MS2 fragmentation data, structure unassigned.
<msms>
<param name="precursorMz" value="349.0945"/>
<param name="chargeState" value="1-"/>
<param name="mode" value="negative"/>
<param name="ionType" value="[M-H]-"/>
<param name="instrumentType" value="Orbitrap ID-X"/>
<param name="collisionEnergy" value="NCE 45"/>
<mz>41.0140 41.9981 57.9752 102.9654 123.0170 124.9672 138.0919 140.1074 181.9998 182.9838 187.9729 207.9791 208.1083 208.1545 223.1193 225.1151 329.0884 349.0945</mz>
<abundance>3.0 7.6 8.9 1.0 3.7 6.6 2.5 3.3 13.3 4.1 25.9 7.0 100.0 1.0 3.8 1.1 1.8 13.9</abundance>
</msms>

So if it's [M-H]-, the molecule itself is 349.0945 + 1.0073 = 350.1018 Da.
Candidates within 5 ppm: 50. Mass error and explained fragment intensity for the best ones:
C11H19F4N2O4P -0.2 ppm, 91%
C13H17F3N4O2S -1.9 ppm, 99%
C15H18ClF3N2O2 +2.5 ppm, 94%
best_formula=C13H17F3N4O2S ppm_error=-1.9 rdbe=6
Taking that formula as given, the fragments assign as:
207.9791 C5HF3N3OS-, loss of C8H15NO
187.9729 C5F2N3OS-, loss of C8H16FNO
181.9998 C4H3F3N3S-, loss of C9H13NO2
140.1074 C8H14NO-, loss of C5H2F3N3OS
41.9981 CNO-, loss of C12H16F3N3OS; cyanate
41.0140 CHN2-, loss of C12H15F3N2O2S
Answer: C13H17F3N4O2S, O=C(Nc1nnc(CC(F)(F)F)s1)N1CCCC1C1CCCO1
